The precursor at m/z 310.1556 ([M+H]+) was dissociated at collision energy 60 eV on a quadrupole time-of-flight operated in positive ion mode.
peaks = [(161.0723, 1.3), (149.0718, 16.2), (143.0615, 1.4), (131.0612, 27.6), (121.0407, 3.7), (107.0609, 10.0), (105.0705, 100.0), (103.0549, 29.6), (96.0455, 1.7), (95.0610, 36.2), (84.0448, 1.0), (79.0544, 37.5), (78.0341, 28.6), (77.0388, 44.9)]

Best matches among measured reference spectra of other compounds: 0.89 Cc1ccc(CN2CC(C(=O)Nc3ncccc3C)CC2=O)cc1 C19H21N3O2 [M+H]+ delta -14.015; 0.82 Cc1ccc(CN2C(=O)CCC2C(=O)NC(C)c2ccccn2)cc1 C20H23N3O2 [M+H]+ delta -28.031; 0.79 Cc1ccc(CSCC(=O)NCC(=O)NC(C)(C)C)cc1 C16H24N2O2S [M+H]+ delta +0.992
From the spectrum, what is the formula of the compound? C18H19N3O2
Can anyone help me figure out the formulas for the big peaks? 149.0718 C8H9N2O+; 131.0612 C8H7N2+; 105.0705 C8H9+; 103.0549 C8H7+; 95.0610 C5H7N2+; 79.0544 C6H7+; 78.0341 C5H4N+; 77.0388 C6H5+
Structure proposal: C(=O)(Nc1ccccn1)C1CC(=O)N(C(C)c2ccccc2)C1
Give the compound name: 5-oxo-1-(1-phenylethyl)-N-(pyridin-2-yl)pyrrolidine-3-carboxamide
